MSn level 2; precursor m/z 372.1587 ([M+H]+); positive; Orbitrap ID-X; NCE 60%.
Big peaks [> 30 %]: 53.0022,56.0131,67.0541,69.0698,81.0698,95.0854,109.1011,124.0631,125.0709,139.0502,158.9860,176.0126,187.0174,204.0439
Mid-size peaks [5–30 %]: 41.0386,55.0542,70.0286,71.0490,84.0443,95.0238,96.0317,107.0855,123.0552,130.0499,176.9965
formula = C16H25N3O5S
smiles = CC(C)C1CC(CC(=O)NS(=O)(=O)c2cnn3c2OCCC3)CCO1
